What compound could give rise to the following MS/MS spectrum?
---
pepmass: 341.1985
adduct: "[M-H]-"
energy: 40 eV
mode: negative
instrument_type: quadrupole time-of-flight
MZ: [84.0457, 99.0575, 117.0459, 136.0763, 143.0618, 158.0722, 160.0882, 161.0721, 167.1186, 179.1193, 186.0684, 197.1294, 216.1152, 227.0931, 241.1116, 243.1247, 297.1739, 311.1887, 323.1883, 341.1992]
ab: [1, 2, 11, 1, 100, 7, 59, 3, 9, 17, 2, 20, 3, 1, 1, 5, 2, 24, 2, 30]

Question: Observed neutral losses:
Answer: CH2O (formaldehyde) to 311.1887
Question: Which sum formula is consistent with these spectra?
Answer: C19H26N4O2
Question: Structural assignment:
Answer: CC(NC(=O)C1COCCN1C1CCCC1)c1nc2ccccc2[nH]1
